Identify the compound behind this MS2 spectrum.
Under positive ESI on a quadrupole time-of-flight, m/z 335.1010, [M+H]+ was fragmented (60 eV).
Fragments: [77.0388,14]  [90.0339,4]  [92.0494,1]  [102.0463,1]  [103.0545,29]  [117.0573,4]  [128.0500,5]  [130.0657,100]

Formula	C17H13F3N2O2
Groups	amide, benzene ring, indole, trifluoromethyl
Smiles	FC(F)(F)Oc1ccccc1NC(=O)Cc1c[nH]c2ccccc12
